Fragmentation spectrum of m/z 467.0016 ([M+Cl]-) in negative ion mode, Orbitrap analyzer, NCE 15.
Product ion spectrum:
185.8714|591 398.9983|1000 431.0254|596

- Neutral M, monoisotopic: 432.0321
- Formula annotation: C19H17BrN2O5
- Formula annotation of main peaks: 431.0254 C19H16BrN2O5-, 398.9983 C18H12BrN2O4-
- Which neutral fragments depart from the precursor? ClH (hydrogen chloride) to 431.0254
- Can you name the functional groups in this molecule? amide, methoxy, carbamate, benzene ring, aryl bromide
- Tentative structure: COC(=O)N1CCc2ccc(Br)cc2C1C(=O)Nc1ccc2c(c1)OCO2
